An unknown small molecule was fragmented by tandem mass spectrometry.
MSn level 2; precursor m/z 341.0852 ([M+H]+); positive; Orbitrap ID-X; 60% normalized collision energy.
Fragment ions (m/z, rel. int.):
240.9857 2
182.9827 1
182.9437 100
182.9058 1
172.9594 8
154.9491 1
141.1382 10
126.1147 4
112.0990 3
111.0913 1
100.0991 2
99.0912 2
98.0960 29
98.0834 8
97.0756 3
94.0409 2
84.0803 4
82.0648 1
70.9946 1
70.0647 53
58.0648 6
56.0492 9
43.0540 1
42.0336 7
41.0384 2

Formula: C15H21BrN2O2
Smiles: C1CN(CC(C)OC(=O)c2cccc(Br)c2)CCN1C
